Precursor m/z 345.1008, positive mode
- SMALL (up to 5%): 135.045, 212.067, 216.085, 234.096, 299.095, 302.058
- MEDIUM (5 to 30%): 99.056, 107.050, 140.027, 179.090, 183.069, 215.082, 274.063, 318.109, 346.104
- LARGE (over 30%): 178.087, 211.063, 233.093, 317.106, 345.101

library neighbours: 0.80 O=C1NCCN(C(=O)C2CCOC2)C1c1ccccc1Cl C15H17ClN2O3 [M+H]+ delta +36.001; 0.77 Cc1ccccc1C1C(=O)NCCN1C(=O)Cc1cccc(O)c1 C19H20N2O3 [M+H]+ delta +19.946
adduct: [M+H]+
formula: C18H17ClN2O3
fragments: 317.106 C17H18ClN2O2+, 233.093 C12H13N2O3+, 178.087 C10H12NO2+
smiles: O=C1NCCN(C(=O)Cc2cccc(O)c2)C1c1ccccc1Cl
instrument: Bruker timsTOF Pro 2
collision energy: 20 eV
ccs: 177.6
